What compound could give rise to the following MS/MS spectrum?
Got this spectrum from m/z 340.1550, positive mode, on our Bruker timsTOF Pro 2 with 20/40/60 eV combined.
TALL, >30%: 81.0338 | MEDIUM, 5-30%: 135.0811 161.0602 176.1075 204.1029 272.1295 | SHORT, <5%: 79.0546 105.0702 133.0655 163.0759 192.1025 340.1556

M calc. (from [M+H]+): 340.1550 - 1.0073 = 339.1477 Da
10 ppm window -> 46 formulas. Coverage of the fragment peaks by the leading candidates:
C13H21N7O2S -0.1 ppm, 100%
C20H21NO4 +2.0 ppm, 100%
C15H22ClN5O2 +4.5 ppm, 100%
Candidate C20H21NO4 preferred (+2.0 ppm, RDBE 11); candidates such as C13H21N7O2S achieve the same coverage only with more heteroatom kinds.
Annotated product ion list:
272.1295 C16H18NO3+, loss of C4H4O
204.1029 C12H14NO2+, loss of C8H8O2
161.0602 C10H9O2+, loss of C10H13NO2
135.0811 C9H11O+, loss of C11H11NO3
81.0338 C5H5O+, loss of C15H17NO3
This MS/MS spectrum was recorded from CCc1ccc(OCC(=O)N(Cc2ccco2)Cc2ccco2)cc1, which has the formula C20H21NO4.
